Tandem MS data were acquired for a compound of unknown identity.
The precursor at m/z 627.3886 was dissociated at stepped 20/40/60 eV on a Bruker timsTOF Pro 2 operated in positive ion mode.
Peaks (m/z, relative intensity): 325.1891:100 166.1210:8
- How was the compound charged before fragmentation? [2M+Na]+
- Monoisotopic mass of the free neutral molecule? 302.1994
- Assign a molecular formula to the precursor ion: C36H52N4NaO4+
- Give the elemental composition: C18H26N2O2
- How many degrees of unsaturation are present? 7
- SMILES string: CN(CC1CCCCC1O)C(=O)NCC1Cc2ccccc21
- Title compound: 3-({bicyclo[4.2.0]octa-1,3,5-trien-7-yl}methyl)-1-[(2-hydroxycyclohexyl)methyl]-1-methylurea
